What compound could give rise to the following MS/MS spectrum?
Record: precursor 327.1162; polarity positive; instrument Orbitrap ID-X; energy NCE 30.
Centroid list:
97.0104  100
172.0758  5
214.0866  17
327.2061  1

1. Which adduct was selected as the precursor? [M+H]+
2. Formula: C18H18N2O2S
3. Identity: 3-[3-(4-METHYLPHENYL)-1,2-OXAZOL-4-YL]-N-[(THIOPHEN-2-YL)METHYL]PROPANAMIDE
4. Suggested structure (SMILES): o1cc(CCC(=O)NCc2cccs2)c(-c2ccc(C)cc2)n1
